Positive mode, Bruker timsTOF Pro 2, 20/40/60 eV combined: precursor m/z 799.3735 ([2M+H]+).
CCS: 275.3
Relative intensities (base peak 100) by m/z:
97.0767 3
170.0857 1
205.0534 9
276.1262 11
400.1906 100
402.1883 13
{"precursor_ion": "C42H53Cl2N10O2+", "fragments": "400.1906 C21H27ClN5O+; 276.1262 C15H19ClN3+; 205.0534 C11H10ClN2+", "formula": "C21H26ClN5O", "groups": "amide; primary amine; nitrile; benzene ring; pyrazole; aryl chloride", "name": "5-amino-6-[1-(2-chlorophenyl)-7,7-dimethyl-1H,4H,5H,6H,7H,8H-pyrazolo[4,3-c]azepin-5-yl]-6-oxohexanenitrile", "smiles": "CC1(C)Cc2c(cnn2-c2ccccc2Cl)CN(C(=O)C(N)CCCC#N)C1"}
